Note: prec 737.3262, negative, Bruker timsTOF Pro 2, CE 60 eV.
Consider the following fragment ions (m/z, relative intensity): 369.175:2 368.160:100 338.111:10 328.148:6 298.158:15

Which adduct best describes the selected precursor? [2M-H]-. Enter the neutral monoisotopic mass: 369.1664. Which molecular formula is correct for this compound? C18H22F3N3O2. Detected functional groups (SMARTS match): amide; lactam; aniline nitrogen; benzene ring; trifluoromethyl. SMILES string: CC1C(=O)Nc2cc(C(=O)NC(C3CCCC3)C(F)(F)F)ccc2N1C.
